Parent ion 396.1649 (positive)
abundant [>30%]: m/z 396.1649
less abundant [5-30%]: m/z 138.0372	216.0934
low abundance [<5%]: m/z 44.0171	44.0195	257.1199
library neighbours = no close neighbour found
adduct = [M+H]+
formula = C21H22FN5S
fragments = 216.0934 C12H11FN3+, 138.0372 C7H8NS+
smiles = C1(c2nc(CN3CCN(c4ncnc(-c5ccccc5)c4F)CC3)cs2)CC1
instrument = Orbitrap ID-X
collision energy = NCE 20
